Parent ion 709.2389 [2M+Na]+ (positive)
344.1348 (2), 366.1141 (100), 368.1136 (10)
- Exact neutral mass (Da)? 343.1242
- What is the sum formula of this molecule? C19H21NO3S
- Precursor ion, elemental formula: C38H42N2NaO6S2+
- MS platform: Bruker timsTOF Pro 2
- Energy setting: 20 eV
- Collision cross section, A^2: 255.9
